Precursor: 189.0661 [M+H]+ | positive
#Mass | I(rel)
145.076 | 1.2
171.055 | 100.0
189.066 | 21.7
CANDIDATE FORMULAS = C10H8N2O2 (+1.3 ppm), C5H11F3N2S (-3.6 ppm), C7H12ClF3 (+4.6 ppm), C7H9FN2O3 (-4.8 ppm)
FORMULA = C10H8N2O2
PRECURSOR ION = C10H9N2O2+
FRAGMENTS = 171.055 C10H7N2O+
NEUTRAL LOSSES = H2O (water) to 171.055
SMILES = O=C(O)c1cn[nH]c1-c1ccccc1
INSTRUMENT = Orbitrap ID-X
COLLISION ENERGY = NCE 20%
